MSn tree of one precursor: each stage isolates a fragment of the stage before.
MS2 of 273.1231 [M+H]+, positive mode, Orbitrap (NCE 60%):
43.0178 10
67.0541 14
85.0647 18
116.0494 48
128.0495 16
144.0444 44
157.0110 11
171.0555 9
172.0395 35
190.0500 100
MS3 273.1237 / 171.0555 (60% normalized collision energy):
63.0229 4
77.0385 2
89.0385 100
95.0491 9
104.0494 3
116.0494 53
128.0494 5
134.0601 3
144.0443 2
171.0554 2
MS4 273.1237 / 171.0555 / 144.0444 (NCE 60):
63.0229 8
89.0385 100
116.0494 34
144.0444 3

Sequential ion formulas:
C15H17N2O3+, minus C5H10O2 gives C10H7N2O+, minus CHN gives C9H6NO+
Predicted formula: C15H16N2O3
What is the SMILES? c12ccccc1c(=O)c(C(=O)NCC1CCCO1)c[nH]2
